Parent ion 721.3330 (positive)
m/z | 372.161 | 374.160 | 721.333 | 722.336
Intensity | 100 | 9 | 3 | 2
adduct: [2M+Na]+
neutral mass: 349.1712
formula: C19H27NO3S
fragments: 372.161 C19H27NNaO3S+
instrument: Bruker timsTOF Pro 2
collision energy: 20 eV
ccs: 276.2
